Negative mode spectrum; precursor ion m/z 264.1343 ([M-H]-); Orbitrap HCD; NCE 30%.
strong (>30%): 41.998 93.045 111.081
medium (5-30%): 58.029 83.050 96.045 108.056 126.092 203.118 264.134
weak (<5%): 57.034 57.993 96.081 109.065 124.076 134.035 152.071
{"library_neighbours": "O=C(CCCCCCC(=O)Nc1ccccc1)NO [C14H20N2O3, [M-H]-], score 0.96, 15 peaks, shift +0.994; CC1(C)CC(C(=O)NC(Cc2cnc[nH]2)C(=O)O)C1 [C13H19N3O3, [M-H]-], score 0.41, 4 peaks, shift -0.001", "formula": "C13H19N3O3", "diagnostic_ions": "41.998 = cyanate", "smiles": "O=C(CCCCCCC(=O)Nc1cccnc1)NO", "name": "pyroxamide"}
